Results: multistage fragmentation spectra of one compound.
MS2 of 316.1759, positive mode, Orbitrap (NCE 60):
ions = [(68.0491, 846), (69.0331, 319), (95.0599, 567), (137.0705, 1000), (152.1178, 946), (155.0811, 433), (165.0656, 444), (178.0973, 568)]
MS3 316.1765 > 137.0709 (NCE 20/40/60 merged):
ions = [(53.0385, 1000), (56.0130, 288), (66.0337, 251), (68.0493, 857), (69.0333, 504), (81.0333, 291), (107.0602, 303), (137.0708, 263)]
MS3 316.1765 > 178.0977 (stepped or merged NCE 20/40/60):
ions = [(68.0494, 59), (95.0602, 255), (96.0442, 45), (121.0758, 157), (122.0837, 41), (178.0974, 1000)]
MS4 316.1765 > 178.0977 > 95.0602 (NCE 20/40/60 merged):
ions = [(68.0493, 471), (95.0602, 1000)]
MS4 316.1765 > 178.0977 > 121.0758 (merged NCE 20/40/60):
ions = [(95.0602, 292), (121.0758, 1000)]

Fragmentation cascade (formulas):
C16H22N5O2+ -(C9H13N3O)-> C7H9N2O+
C16H22N5O2+ -(C7H10N2O)-> C9H12N3O+ -(C4H5NO)-> C5H7N2+
C16H22N5O2+ -(C7H10N2O)-> C9H12N3O+ -(C2H3NO)-> C7H9N2+
Adduct	[M+H]+
Formula	C16H21N5O2
Smiles	Cc1cnn(CC2CN(C(=O)Cn3cnc(C)c(C)c3=O)C2)c1
